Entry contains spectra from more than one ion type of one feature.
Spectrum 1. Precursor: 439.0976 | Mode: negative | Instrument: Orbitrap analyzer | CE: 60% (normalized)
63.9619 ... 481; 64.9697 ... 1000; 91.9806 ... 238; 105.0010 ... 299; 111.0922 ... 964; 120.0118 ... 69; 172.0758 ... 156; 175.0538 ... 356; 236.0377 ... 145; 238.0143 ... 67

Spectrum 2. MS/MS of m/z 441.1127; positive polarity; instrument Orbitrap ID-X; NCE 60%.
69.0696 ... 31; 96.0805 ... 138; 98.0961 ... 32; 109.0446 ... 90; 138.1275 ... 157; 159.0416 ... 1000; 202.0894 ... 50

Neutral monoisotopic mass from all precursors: 440.1049 from 439.0976 as [M-H]-; 440.1054 from 441.1127 as [M+H]+.
1. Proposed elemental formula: C17H23F3N2O4S2
2. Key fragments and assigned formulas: from the [M-H]- precursor, 111.0922 C6H11N2-, 105.0010 C3H5O2S-, 91.9806 CH2NO2S-, 64.9697 HO2S-, 63.9619 O2S-
3. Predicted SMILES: O=S(=O)(Cc1ccc(C(F)(F)F)cc1)NCC1CCN(S(=O)(=O)C2CC2)CC1
